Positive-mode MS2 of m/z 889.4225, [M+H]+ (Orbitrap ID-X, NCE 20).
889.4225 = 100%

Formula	C49H54F2N8O6
